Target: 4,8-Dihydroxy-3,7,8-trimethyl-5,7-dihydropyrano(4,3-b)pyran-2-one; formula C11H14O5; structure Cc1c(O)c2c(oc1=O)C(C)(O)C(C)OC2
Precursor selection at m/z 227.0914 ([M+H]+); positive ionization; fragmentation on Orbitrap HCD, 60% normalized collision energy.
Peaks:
(43.018; 100) C2H3O+; (67.054; 45) C5H7+; (81.070; 10); (83.012; 41) C4H3O2+; (95.049; 24) C6H7O+; (109.065; 16) C7H9O+; (141.055; 37) C7H9O3+; (183.065; 15) C9H11O4+
